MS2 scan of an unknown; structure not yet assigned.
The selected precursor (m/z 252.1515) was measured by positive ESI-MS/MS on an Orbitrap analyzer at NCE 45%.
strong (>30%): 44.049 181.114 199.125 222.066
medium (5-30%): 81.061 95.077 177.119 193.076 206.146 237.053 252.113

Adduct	[M+H-2H2O]+
Formula	C11H22BN3O5
Groups	carboxylic acid; amide; primary amine; pyrrolidine
Smiles	CC(N)C(=O)N1CC(CCCB(O)O)C(N)(C(=O)O)C1
Name	Numidargistat
